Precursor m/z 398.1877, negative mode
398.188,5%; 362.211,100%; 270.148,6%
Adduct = [M+Cl]-
Formula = C24H29NO2
Fragments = 362.211 C24H28NO2-; 270.148 C17H20NO2-
Smiles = CC1(C)CC(=O)C2=C(C1)NC1=C(C(=O)CC(C)(C)C1)C2Cc1ccccc1
Instrument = Orbitrap ID-X
Collision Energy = NCE 15
